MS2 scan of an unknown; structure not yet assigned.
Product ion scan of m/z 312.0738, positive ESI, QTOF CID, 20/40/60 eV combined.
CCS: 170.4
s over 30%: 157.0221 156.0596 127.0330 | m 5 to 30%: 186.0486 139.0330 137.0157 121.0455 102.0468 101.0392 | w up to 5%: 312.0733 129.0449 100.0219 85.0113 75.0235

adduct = [M+H]+
neutral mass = 311.0659
formula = C14H15ClFN3S
rdbe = 8
groups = secondary amine, benzene ring, aryl fluoride, aryl chloride
smiles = c1ccc(F)c(C(C)NCc2nnc(C3CC3)s2)c1Cl
